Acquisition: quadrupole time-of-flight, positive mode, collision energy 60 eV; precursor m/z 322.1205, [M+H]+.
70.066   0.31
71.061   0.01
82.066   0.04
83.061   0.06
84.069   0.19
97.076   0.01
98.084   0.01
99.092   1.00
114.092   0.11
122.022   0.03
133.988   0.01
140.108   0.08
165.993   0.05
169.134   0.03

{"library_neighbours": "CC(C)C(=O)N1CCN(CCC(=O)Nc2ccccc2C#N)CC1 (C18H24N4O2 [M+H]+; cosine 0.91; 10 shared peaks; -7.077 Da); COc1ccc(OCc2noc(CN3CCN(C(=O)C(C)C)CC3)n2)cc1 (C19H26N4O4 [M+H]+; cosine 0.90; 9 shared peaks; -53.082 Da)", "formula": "C13H18F3N3OS", "rdbe": "5", "smiles": "CC(C)C(=O)N1CCN(Cc2nc(C(F)(F)F)cs2)CC1"}
